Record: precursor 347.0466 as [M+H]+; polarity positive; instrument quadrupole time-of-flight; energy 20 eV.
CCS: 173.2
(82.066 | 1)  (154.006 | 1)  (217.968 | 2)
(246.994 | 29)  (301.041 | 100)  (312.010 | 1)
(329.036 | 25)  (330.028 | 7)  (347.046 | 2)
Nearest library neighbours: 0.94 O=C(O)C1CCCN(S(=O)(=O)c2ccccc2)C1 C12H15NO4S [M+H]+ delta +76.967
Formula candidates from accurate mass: C13H15ClN2O5S (+0.9 ppm), C14H11ClN6OS (-3.0 ppm), C9H8F2N8O3S (-4.3 ppm), C9H9Cl2FN10 (+5.9 ppm), C19H7F5O (-6.9 ppm); 134 CHNOPSFCl formulas within 10 ppm
What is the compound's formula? C13H15ClN2O5S
Determine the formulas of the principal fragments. 329.036 C13H14ClN2O4S+; 301.041 C12H14ClN2O3S+; 246.994 C8H8ClN2O3S+
Exam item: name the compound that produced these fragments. 1-(3-carbamoyl-5-chlorobenzenesulfonyl)piperidine-4-carboxylic acid
Identify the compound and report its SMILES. C(N)(=O)c1cc(Cl)cc(S(=O)(=O)N2CCC(C(=O)O)CC2)c1
